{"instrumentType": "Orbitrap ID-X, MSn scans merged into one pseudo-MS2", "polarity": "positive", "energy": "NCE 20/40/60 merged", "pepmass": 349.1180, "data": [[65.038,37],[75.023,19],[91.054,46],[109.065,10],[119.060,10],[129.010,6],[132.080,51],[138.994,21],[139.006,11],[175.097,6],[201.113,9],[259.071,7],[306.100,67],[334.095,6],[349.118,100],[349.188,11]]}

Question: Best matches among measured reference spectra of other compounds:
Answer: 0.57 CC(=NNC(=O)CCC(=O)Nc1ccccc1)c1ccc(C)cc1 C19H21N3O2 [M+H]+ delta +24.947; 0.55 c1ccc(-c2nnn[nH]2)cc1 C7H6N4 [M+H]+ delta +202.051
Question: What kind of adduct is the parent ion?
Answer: [M+H]+
Question: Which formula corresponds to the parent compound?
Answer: C20H16N2O4
Question: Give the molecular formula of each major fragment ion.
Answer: 334.095 C19H14N2O4+; 306.100 C18H14N2O3+; 259.071 C13H11N2O4+; 91.054 C7H7+; 75.023 C6H3+
Question: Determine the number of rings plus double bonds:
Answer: 14
Question: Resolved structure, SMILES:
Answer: COc1ccc2c(=O)c3c(=O)n(-c4ccc(C)cc4)c(C)nc3oc2c1
